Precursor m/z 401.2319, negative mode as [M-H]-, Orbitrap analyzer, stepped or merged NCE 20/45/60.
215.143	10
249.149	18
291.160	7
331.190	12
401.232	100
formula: C24H34O5
fragments: 331.190 C20H27O4-; 249.149 C15H21O3-; 215.143 C15H19O-
smiles: O=C1CCC2(C)C(C1)CC(=O)C1C2CC(=O)C2(C)C(C(C)CCC(=O)O)CCC12
name: dehydrocholic acid
